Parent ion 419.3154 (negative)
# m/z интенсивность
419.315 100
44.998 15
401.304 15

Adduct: [M-H]-
Formula: C26H44O4
Class: Steroids and steroid derivatives / Bile acids, alcohols and derivatives
Smiles: CCC1C(O)C2C3CCC(C(C)CCC(=O)O)C3(C)CCC2C2(C)CCC(O)CC12
Name: Obeticholic acid
Instrument: Orbitrap ID-X
Collision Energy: NCE 60
